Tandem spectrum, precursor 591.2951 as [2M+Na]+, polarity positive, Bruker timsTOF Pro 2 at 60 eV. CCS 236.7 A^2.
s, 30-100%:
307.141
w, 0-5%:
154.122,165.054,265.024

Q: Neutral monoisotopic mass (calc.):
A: 284.1525
Q: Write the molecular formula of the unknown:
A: C17H20N2O2
Q: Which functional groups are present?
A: amide, benzene ring
Q: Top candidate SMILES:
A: Cc1[nH]ccc1C(=O)NCC1CCOC1c1ccccc1
